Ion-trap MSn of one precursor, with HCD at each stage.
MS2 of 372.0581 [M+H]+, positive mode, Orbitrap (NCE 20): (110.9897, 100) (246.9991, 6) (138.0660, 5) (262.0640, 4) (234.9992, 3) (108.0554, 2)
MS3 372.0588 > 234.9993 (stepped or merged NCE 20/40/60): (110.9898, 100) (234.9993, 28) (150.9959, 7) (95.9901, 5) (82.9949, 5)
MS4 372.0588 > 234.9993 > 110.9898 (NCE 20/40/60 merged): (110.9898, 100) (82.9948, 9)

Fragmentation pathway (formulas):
C16H14N5O2S2+ -(C6H7N3O)-> C10H7N2OS2+
formula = C16H13N5O2S2
name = 1-METHYL-N-({5-[3-(THIOPHEN-2-YL)-1,2,4-OXADIAZOL-5-YL]THIOPHEN-2-YL}METHYL)-1H-PYRAZOLE-5-CARBOXAMIDE
smiles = Cn1nccc1C(=O)NCc1ccc(-c2nc(-c3cccs3)no2)s1
